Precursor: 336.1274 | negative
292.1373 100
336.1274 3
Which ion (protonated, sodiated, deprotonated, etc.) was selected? [M-H]-. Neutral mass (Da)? 337.1348. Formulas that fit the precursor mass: C20H20ClN3 (+0.3 ppm), C17H23NO4S (-0.3 ppm), C12H21ClF5N3 (+0.8 ppm), C9H23Cl2F2N7 (-3.9 ppm); 25 CHNOPSFCl formulas within 5 ppm. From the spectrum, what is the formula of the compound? C17H23NO4S. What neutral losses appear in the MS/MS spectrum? CO2 (carbon dioxide) to 292.1373. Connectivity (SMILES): O=C(O)Cc1cccc(S(=O)(=O)N2CCC(C3CCCC3)C2)c1. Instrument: Orbitrap ID-X. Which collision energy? NCE 15.
